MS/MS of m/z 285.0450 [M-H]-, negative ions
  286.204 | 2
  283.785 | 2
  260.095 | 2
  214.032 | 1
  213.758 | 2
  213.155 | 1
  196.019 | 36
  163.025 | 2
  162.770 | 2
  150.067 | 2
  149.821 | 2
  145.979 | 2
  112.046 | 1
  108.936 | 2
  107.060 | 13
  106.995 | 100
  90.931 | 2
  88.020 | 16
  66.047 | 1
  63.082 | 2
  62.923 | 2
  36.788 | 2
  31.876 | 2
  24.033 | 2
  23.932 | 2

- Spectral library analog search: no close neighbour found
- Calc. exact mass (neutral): 286.0524
- Anyone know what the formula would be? C13H10N4O2S
- Predicted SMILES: Cn1nncc1C=Cc1nc2ccc(C(=O)O)cc2s1
- Best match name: 2-[2-(1-methyl-1H-1,2,3-triazol-5-yl)ethenyl]-1,3-benzothiazole-6-carboxylic acid
- Which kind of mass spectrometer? Bruker timsTOF Pro 2
- CE: 60 eV
- Collision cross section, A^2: 198.1
